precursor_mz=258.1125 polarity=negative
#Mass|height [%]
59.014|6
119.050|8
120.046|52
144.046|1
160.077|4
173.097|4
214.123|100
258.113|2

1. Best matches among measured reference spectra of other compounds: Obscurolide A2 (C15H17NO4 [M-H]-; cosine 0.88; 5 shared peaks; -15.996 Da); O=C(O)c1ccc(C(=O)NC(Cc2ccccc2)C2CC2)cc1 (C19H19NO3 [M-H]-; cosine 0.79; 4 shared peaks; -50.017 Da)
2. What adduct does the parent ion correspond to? [M-H]-
3. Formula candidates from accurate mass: C9H18N5O2P (-0.1 ppm), C8H14FN7O2 (+1.8 ppm), C15H17NO3 (-4.1 ppm), C6H19FN5O3P (-4.5 ppm); 7 CHNOPSFCl formulas within 5 ppm
4. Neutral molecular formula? C15H17NO3
5. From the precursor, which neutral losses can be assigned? CO2 (carbon dioxide) to 214.123
6. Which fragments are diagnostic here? 59.014 = acetate or sugar cross-ring ion
7. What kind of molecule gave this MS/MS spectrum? Amino acids, peptides, and analogues
8. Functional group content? carboxylic acid, aldehyde, aniline nitrogen, benzene ring
9. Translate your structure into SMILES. CC=CC=CC(CC(=O)O)Nc1ccc(C=O)cc1
10. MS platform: Orbitrap ID-X
11. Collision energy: NCE 20
